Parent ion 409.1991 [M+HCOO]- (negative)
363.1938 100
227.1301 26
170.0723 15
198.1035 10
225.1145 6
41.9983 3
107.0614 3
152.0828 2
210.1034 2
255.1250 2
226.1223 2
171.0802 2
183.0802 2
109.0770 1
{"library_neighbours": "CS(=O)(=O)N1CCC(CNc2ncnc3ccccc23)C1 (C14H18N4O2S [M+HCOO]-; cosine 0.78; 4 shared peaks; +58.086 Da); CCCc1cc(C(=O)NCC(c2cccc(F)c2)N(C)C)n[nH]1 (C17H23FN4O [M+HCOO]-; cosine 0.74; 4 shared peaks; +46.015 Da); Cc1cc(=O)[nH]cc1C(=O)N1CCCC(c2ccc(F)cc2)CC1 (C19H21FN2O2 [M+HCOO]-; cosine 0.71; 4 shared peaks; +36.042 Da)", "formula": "C20H24N6O", "precursor_ion": "C21H25N6O3-", "diagnostic_ions": "41.9983 = cyanate", "smiles": "CC(C)(C(=O)N1CCC(c2nc(-c3ccccc3)n[nH]2)CC1)c1cnc[nH]1", "instrument": "Orbitrap ID-X, MSn scans merged into one pseudo-MS2", "collision_energy": "merged NCE 15/20/40/60"}
